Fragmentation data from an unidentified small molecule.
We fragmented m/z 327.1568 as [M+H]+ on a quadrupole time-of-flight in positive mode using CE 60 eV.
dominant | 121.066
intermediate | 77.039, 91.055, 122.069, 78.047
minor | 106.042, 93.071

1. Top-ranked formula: C16H18N6O2
2. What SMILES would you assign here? c1cc(OC)ccc1Cn1cc(C(=O)N(C)Cc2nnc[nH]2)cn1
3. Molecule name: 1-[(4-methoxyphenyl)methyl]-N-methyl-N-[(4H-1,2,4-triazol-3-yl)methyl]-1H-pyrazole-4-carboxamide
